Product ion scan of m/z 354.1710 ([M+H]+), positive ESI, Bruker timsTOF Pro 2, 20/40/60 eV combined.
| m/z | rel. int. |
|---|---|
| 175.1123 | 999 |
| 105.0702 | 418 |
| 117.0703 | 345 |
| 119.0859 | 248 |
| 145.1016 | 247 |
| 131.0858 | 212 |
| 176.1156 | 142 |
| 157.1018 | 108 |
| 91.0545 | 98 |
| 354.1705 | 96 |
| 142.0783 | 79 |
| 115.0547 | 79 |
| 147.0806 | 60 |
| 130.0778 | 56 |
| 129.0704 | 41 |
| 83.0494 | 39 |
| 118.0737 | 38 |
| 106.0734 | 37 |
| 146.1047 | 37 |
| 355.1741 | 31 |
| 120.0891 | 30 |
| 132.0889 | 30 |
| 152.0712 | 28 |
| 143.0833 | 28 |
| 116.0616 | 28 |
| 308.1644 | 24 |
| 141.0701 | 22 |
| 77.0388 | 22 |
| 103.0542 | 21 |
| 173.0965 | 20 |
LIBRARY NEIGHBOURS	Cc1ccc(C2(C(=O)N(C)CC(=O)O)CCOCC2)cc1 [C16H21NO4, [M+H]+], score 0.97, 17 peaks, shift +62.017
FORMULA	C21H23NO4
DIAGNOSTIC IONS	91.0545 = benzyl/tropylium
GROUPS	carboxylic acid; amide; benzene ring
SMILES	Cc1ccc(C2(C(=O)Nc3cccc(CC(=O)O)c3)CCOCC2)cc1
NAME	2-{3-[4-(4-methylphenyl)oxane-4-amido]phenyl}acetic acid
